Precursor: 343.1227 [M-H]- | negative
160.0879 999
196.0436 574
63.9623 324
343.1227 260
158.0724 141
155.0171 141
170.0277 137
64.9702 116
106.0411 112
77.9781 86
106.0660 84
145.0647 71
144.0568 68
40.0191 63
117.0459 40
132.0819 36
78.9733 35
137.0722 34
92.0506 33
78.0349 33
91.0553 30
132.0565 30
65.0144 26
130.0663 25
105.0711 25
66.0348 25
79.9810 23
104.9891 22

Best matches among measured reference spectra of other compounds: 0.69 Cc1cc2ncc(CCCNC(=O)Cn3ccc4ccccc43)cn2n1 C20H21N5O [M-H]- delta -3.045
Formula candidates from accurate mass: C12H21ClN8S (+0.4 ppm), C17H20N4O2S (-2.1 ppm), C17H26ClO3P (-2.4 ppm), C9H22ClFN8OS (-2.9 ppm); 36 CHNOPSFCl formulas within 5 ppm
Which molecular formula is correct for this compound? C17H20N4O2S
Propose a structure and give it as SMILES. Cc1cccc(S(=O)(=O)NCCCc2cnc3cc(C)nn3c2)c1
MS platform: Orbitrap ID-X, MSn scans merged into one pseudo-MS2
Which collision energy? stepped or merged NCE 20/30/40/60
